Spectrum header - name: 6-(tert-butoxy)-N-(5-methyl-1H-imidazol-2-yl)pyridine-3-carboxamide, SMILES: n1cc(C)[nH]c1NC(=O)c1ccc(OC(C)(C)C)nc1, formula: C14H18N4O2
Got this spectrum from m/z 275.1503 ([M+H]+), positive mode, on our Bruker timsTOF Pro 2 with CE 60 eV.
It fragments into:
66.034:139, 71.060:128, 79.018:33, 81.044:41, 94.029:781, 95.013:22, 98.072:1000, 122.024:725
